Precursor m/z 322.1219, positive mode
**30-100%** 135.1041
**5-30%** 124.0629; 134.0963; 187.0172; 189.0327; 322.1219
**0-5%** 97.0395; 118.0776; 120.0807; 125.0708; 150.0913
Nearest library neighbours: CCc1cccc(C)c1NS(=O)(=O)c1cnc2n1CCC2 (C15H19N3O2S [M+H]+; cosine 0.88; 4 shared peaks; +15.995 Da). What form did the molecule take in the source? [M+H]+. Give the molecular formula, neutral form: C15H19N3O3S. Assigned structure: Cc1cccc(N(C)S(=O)(=O)c2cnn3c2OCCC3)c1C. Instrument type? Orbitrap ID-X. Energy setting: NCE 30.
